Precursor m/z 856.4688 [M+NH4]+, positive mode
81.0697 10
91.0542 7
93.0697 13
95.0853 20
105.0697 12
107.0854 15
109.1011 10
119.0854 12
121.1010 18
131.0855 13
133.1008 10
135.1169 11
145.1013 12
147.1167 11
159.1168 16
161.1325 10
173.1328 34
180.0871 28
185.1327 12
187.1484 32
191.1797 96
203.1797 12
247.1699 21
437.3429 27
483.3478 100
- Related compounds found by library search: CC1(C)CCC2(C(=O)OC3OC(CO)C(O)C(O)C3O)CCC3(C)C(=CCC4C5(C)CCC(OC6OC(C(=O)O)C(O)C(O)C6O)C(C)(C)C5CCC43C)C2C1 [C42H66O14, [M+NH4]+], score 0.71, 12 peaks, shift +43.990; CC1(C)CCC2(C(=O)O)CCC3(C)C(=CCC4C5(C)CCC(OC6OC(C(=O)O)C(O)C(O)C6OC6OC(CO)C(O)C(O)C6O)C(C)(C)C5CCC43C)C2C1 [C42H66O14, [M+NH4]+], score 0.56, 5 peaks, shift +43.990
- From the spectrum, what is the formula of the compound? C43H66O16
- Product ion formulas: 483.3478 C31H47O4+, 191.1797 C14H23+, 173.1328 C13H17+
- Connectivity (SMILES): COC(=O)C1(C)CCC2(C(=O)OC3OC(CO)C(O)C(O)C3O)CCC3(C)C(=CCC4C5(C)CCC(OC6OC(C(=O)O)C(O)C(O)C6O)C(C)(C)C5CCC43C)C2C1
- Anyone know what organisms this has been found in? Talinum fruticosum, Chenopodium quinoa
- Instrument: Orbitrap ID-X
- Collision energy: stepped or merged NCE 15/20/60
